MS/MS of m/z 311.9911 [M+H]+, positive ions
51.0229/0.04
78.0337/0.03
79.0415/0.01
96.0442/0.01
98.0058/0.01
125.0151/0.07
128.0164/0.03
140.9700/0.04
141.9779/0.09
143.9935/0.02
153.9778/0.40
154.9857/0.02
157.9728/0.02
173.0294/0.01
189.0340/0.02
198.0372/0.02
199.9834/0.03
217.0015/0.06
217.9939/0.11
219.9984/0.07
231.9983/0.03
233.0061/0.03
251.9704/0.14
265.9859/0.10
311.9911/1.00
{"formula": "C13H10ClNO2S2", "precursor_ion": "C13H11ClNO2S2+", "fragments": "265.9859 C12H9ClNS2+; 251.9704 C11H7ClNS2+; 219.9984 C11H7ClNS+; 217.0015 C11H7NS2+; 153.9778 C6H4NS2+; 141.9779 C5H4NS2+; 140.9700 C5H3NS2+; 125.0151 C7H6Cl+", "rdbe": "9", "smiles": "n1cccc(SCC(=O)O)c1Sc1ccc(Cl)cc1", "instrument": "Orbitrap ID-X, MSn scans merged into one pseudo-MS2", "collision_energy": "stepped or merged NCE 15/20/40/60"}
